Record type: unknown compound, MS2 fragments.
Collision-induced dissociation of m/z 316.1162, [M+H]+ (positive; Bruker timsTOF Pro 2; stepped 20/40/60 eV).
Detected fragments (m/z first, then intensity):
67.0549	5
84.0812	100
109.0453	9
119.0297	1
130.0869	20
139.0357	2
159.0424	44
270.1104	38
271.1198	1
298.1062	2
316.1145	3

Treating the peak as [M+H]+ leaves a neutral of 316.1162 - 1.0073 = 315.1089 Da.
Even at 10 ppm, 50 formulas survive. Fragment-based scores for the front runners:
C15H16F3NO3 +2.2 ppm, 100%
C9H17F3N5O2P +5.5 ppm, 99%
C8H13F4N7O2 +7.1 ppm, 99%
Selected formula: C15H16F3NO3 (error +2.2 ppm, RDBE 7).
Assign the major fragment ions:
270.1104 C14H15F3NO+, loss of formic acid (or H2O + CO) (CH2O2)
159.0424 C8H6F3+, loss of C7H11NO3
130.0869 C6H12NO2+, loss of C9H5F3O
109.0453 C7H6F+, loss of C8H11F2NO3
84.0812 C5H10N+, loss of C10H7F3O3
67.0549 C5H7+, loss of C10H10F3NO3
Suggested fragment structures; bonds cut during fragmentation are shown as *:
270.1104 *C1(NC(=O)Cc2cccc(C(F)(F)F)c2)CCCC1
159.0424 *Cc1cccc(C(F)(F)F)c1
130.0869 *NC1(C(=O)O)CCCC1
84.0812 *NC1(*)CCCC1
Correct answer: N(C(=O)Cc1cccc(C(F)(F)F)c1)C1(C(=O)O)CCCC1 with formula C15H16F3NO3
